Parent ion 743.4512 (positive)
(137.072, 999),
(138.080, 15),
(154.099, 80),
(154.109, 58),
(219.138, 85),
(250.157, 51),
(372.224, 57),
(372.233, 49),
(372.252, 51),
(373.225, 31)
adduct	[2M+H]+
neutral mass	371.2209
formula	C21H29N3O3
fragments	219.138 C14H19O2+; 154.099 C7H12N3O+; 137.072 C7H9N2O+
rdbe	9
smiles	c1(OCC)ccc(C2(CNC(=O)c3cn(C)nc3CC)CCOCC2)cc1
instrument	Bruker timsTOF Pro 2
collision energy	60 eV
ccs	282.3
